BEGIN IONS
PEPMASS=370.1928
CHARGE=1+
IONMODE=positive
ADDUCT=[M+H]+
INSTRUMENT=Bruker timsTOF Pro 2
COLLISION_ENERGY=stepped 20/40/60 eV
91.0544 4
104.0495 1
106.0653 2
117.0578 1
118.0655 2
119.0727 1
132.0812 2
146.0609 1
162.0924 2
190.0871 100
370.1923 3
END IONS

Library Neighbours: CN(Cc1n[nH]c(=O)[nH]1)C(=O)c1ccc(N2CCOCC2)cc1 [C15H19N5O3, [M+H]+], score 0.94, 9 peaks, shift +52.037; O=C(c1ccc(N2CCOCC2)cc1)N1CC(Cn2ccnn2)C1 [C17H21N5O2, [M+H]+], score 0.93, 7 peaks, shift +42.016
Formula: C21H24FN3O2
Smiles: c1cc(C(=O)N2CCN(c3ccccc3F)CC2)ccc1N1CCOCC1
Name: 4-{4-[4-(2-fluorophenyl)piperazine-1-carbonyl]phenyl}morpholine
